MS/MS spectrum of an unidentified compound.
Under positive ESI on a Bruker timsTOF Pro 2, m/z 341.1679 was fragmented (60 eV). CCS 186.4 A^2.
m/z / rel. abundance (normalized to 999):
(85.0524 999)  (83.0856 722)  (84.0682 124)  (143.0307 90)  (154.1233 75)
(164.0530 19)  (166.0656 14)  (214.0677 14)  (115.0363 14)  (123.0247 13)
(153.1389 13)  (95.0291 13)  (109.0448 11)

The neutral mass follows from [M+H]+ as 341.1679 - 1.0073 = 340.1606 Da.
Accurate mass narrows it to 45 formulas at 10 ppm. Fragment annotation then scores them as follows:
C12H20N8O4 -0.4 ppm, 98%
C17H22F2N2O3 +2.3 ppm, 99%
C11H23F2N6O2P +5.3 ppm, 99%
C10H19F3N8O2 +6.8 ppm, 99%
Tie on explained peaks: C17H22F2N2O3 vs C10H19F3N8O2. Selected C17H22F2N2O3 at +2.3 ppm, RDBE 7.
Here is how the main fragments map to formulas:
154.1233 C9H16NO+, loss of C8H7F2NO2
143.0307 C7H5F2O+, loss of C10H18N2O2
85.0524 C4H7NO+, loss of C13H16F2NO2
84.0682 C4H8N2+, loss of C13H15F2O3
83.0856 C6H11+, loss of C11H12F2N2O3
Putative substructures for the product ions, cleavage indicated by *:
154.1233 *CCNC(=O)C1CCCCC1
143.0307 *COc1cc(F)ccc1F
85.0524 *CCNC(=O)C*
83.0856 *C1CCCCC1
The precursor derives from N-[2-(cyclohexylformamido)ethyl]-2-(2,5-difluorophenoxy)acetamide (C17H22F2N2O3), SMILES C1CCC(C(=O)NCCNC(=O)COc2cc(F)ccc2F)CC1.
